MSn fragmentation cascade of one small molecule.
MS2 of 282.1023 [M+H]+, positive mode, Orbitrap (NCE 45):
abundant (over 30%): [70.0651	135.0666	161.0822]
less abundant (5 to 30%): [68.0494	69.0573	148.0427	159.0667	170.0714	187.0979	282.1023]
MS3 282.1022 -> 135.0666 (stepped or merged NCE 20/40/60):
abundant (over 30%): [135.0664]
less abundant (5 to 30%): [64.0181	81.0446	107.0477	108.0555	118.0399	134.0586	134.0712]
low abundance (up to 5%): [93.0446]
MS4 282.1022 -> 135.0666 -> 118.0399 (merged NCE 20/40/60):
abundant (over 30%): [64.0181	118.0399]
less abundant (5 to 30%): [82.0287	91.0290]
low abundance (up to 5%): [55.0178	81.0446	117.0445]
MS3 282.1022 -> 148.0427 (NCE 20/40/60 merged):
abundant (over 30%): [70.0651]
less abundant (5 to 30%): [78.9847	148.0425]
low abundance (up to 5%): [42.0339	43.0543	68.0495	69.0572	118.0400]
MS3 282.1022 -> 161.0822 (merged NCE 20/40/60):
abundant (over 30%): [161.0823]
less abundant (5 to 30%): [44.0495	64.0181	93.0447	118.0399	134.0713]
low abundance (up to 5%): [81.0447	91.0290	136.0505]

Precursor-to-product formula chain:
C11H16N5O2S+ -(C5H9NO2S)-> C6H7N4+ -(H3N)-> C6H4N3+
C11H16N5O2S+ -(C6H6N4)-> C5H10NO2S+
C11H16N5O2S+ -(C3H7NO2S)-> C8H9N4+
{"formula": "C11H15N5O2S", "smiles": "CS(=O)(=O)NC1CC(Nc2ncnc3[nH]ccc23)C1"}
